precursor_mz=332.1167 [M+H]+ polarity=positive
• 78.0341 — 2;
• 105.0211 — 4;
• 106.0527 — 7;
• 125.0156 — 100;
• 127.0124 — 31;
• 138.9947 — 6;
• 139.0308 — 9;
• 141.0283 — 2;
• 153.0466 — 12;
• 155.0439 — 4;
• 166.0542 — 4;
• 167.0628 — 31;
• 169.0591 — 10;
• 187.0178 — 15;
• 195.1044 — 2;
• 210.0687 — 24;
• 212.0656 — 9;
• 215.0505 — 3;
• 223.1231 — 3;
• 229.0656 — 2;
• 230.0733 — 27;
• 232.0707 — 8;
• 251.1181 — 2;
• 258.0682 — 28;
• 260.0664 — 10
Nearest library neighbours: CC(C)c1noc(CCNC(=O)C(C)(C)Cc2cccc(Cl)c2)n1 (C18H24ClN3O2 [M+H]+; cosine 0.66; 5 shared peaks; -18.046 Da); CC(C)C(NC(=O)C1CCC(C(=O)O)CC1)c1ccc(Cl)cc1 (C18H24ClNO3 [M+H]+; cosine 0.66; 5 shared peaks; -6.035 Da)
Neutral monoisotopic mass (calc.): 331.1088
Possible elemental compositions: C17H18ClN3O2 (+2.0 ppm), C14H18FNO7 (+8.1 ppm), C10H17N7O4S (+9.5 ppm), C14H19ClF5N (-9.6 ppm); 58 CHNOPSFCl formulas within 10 ppm
Suggest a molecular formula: C17H18ClN3O2
Annotate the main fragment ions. 258.0682 C15H13ClNO+; 167.0628 C10H12Cl+; 125.0156 C7H6Cl+
Diagnostic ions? 125.0156 = chlorobenzyl
Name: N5-[2-(3-chlorophenyl)-2-methylpropyl]pyridine-2,5-dicarboxamide
Structure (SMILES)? CC(C)(CNC(=O)c1ccc(C(N)=O)nc1)c1cccc(Cl)c1
Instrument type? Bruker timsTOF Pro 2
Collision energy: 40 eV
Collision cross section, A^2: 180.9
